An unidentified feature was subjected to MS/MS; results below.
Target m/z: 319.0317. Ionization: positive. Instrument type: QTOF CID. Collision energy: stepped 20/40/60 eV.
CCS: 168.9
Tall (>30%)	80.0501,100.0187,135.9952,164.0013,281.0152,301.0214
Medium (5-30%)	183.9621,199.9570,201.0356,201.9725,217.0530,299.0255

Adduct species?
[M+H]+
Mass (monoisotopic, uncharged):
318.0241
Best-matching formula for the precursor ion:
C12H13ClFN2O3S+
Which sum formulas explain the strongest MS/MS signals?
301.0214 C12H11ClFN2O2S+, 135.9952 C7H3ClN+, 100.0187 C7H2N+
m/z 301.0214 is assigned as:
C12H11ClFN2O2S+
NEUTRAL_LOSSES:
H2O (water) to 301.0214
Give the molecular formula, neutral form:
C12H12ClFN2O3S
Total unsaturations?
7
Please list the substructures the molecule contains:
alcohol; nitrile; sulfonamide; benzene ring; pyrrolidine; aryl chloride
Proposed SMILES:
N#Cc1c(Cl)cccc1S(=O)(=O)N1CC(F)CC1CO
